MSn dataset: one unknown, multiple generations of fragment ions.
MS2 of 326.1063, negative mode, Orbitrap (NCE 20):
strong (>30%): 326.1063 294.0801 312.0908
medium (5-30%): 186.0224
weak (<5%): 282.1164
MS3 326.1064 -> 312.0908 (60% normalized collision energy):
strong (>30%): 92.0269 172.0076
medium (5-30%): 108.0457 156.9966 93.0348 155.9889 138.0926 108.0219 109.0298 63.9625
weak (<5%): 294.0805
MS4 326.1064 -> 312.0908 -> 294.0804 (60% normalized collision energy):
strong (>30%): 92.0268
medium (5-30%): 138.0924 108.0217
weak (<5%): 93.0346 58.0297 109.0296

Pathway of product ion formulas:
C15H20NO5S- -(CH2)-> C14H18NO5S- -(H2O)-> C14H16NO4S-
Precursor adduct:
[M-H]-
What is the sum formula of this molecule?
C15H21NO5S
2D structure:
C1CC(CCC(=O)O)CCN1S(=O)(=O)c1cccc(OC)c1
